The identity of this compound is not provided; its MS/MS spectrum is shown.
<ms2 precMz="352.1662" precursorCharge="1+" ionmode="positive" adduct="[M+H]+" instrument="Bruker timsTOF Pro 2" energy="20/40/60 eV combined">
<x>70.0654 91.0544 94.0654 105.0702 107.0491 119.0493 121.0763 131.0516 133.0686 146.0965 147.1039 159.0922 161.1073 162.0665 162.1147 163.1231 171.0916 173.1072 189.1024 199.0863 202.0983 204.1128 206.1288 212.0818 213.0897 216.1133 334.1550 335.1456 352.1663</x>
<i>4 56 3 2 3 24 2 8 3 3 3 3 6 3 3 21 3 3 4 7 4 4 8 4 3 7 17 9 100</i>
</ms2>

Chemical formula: C20H21N3O3. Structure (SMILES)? NC(=O)c1ccc(N2CCCC2)c(NC(=O)C2Cc3ccccc3O2)c1.
